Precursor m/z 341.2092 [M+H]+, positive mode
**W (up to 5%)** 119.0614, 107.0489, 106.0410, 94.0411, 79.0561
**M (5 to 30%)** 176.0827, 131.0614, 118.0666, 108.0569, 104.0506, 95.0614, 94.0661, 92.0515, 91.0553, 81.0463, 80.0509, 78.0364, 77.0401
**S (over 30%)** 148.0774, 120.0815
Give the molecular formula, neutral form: C18H24N6O. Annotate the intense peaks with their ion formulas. 176.0827 C9H10N3O+; 131.0614 C8H7N2+; 120.0815 C8H10N+; 104.0506 C7H6N+; 94.0661 C6H8N+; 92.0515 C6H6N+; 81.0463 C4H5N2+; 78.0364 C5H4N+. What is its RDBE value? 10. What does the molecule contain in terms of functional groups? amide; piperidine; pyrrolidine; pyrazole. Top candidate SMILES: Cc1cc(C2CCCN(C(=O)c3ccc(N4CCCC4)nn3)C2)n[nH]1. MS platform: Bruker timsTOF Pro 2. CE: 60 eV. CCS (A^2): 185.0.
